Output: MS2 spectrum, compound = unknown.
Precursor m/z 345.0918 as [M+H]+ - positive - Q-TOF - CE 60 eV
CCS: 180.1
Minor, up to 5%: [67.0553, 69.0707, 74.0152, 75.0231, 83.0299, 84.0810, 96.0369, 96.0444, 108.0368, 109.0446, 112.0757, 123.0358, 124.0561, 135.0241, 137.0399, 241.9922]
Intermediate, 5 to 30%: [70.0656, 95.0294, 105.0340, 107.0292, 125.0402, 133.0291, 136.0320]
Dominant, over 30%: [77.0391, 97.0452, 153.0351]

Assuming [M+H]+, subtracting the adduct gives 345.0918 - 1.0073 = 344.0845 Da for the neutral.
102 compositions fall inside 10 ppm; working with C14H17FN2O5S (+0.9 ppm; RDBE 7).
The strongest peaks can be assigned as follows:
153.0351 C8H6FO2+, loss of C6H12N2O3S
125.0402 C7H6FO+, loss of C7H12N2O4S
97.0452 C6H6F+, loss of C8H12N2O5S
95.0294 C6H4F+, loss of C8H14N2O5S
77.0391 C6H5+, loss of C8H13FN2O5S; phenyl
Which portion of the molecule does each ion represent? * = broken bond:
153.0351 *c1cc(C)c(F)c(C(=O)O)c1
Conclusion: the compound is c1(C(=O)O)cc(S(=O)(=O)NCC2(CC(N)=O)CC2)cc(C)c1F, formula C14H17FN2O5S.
